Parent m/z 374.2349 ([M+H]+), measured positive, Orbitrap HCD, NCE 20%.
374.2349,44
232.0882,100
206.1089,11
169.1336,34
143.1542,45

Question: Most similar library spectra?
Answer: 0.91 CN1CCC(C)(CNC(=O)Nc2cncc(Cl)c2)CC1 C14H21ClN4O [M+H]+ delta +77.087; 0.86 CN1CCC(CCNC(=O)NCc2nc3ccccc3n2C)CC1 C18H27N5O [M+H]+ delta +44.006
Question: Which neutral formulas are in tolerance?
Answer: C20H28FN5O (-0.4 ppm), C17H34F3NO2S (+3.7 ppm), C18H33FN3O2P (-4.9 ppm); 15 CHNOPSFCl formulas within 5 ppm
Question: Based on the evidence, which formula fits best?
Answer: C20H28FN5O
Question: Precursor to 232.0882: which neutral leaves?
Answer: C8H18N2
Question: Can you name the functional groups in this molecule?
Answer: tertiary amine; urea; benzene ring; pyrrolidine; imidazole; aryl fluoride
Question: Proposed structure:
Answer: CCCN1CCC(CNC(=O)NCc2ccc(-n3ccnc3C)c(F)c2)C1
